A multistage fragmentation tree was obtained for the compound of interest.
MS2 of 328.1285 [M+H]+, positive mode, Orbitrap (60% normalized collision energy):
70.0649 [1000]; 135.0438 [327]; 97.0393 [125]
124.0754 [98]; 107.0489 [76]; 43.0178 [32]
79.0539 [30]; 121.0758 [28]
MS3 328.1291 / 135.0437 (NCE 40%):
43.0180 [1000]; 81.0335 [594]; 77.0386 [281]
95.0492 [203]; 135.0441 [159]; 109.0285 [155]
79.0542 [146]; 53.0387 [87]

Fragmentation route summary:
C17H18N3O4+, minus C9H11N3O2 gives C8H7O2+
{"formula": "C17H17N3O4", "smiles": "O=C(C1COc2ccccc2O1)N1CCC(Oc2cccnn2)C1"}
